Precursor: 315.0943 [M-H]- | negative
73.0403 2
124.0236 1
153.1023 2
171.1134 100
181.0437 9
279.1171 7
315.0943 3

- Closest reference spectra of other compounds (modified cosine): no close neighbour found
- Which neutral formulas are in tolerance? C12H15ClF2N6 (+0.3 ppm), C14H21ClN2O2S (+1.1 ppm), C10H11F3N8O (+2.5 ppm), C9H22Cl2N6S (+3.8 ppm), C18H18FO2P (-4.0 ppm); 61 CHNOPSFCl formulas within 10 ppm
- Provide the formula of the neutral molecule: C14H21ClN2O2S
- What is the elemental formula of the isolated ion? C14H20ClN2O2S-
- Fragment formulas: 279.1171 C14H19N2O2S-; 181.0437 C8H9N2OS-; 171.1134 C8H15N2O2-
- Structural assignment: CC(C)(C)CC(=O)NCC(=O)NCCc1ccc(Cl)s1
- Instrument: Bruker timsTOF Pro 2
- Which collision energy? 20 eV
- Collision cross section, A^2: 179.6
